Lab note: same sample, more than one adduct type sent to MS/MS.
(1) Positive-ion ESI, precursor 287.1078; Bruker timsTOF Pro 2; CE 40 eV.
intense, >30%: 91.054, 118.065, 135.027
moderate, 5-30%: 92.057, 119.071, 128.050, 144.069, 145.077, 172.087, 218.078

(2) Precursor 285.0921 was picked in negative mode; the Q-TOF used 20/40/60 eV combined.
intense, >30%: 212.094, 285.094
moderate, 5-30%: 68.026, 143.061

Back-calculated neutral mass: 286.1005 from 287.1078 as [M+H]+; 286.0994 from 285.0921 as [M-H]-.
Write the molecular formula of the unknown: C13H14N6S. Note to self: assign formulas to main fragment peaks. from the [M+H]+ precursor, 172.087 C10H10N3+, 118.065 C8H8N+, 91.054 C7H7+. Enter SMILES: Cc1nsc(NCc2ccc(Cn3cncn3)cc2)n1.
